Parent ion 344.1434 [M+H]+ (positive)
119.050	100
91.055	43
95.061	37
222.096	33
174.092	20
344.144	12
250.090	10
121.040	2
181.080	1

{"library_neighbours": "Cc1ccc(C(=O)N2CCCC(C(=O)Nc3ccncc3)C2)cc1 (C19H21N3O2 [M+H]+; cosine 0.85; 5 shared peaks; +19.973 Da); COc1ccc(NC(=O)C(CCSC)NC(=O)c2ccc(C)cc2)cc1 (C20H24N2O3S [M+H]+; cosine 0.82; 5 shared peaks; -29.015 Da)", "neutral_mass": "343.1354", "candidate_formulas": "C18H21N3O2S (+2.0 ppm), C13H27FNO4PS (-6.2 ppm), C11H21F3N5O2P (-6.9 ppm), C18H18FN3O3 (+8.5 ppm); 60 CHNOPSFCl formulas within 10 ppm", "formula": "C18H21N3O2S", "smiles": "c1(C(=O)NC(CCSC)C(=O)Nc2cccnc2)cccc(C)c1", "instrument": "Bruker timsTOF Pro 2", "collision_energy": "stepped 20/40/60 eV", "ccs": "189.8"}
